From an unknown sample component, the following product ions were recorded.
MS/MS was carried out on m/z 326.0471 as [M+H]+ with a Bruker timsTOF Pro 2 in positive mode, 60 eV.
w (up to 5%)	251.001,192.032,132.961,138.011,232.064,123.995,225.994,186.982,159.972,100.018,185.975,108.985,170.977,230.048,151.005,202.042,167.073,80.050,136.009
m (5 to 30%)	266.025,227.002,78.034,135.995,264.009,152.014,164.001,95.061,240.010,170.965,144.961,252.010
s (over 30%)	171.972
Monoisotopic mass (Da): 325.0385. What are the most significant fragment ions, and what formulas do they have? 266.025 C12H10Cl2N3+; 264.009 C12H8Cl2N3+; 252.010 C11H8Cl2N3+; 240.010 C10H8Cl2N3+; 144.961 C6H3Cl2+. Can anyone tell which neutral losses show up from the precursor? C3H6O2 (C3H6O2 (methyl acetate or propionic acid)) to 252.010. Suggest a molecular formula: C14H13Cl2N3O2. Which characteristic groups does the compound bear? ester, methoxy, benzene ring, aryl chloride. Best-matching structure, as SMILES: COC(=O)C1CCc2nnc(-c3cc(Cl)ccc3Cl)n2C1.
